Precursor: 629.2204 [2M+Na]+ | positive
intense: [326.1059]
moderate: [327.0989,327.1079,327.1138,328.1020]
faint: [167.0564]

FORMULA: C14H17N5OS
RDBE: 9
INSTRUMENT: Bruker timsTOF Pro 2
COLLISION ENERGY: stepped 20/40 eV
CCS: 246.7
